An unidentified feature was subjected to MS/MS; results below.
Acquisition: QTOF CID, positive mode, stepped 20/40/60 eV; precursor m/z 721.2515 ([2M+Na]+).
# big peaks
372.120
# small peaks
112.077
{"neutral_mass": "349.1306", "precursor_ion": "C32H40Cl2N10NaO4+", "formula": "C16H20ClN5O2", "rdbe": "9", "groups": "amide; alcohol; pyrazole; pyrimidine; aryl chloride", "smiles": "C(Cc1cncnc1)C(=O)NC1CC(Cn2cc(Cl)cn2)CC1O", "name": "rac-N-[(1R,2R)-4-[(4-chloro-1H-pyrazol-1-yl)methyl]-2-hydroxycyclopentyl]-3-(pyrimidin-5-yl)propanamide"}
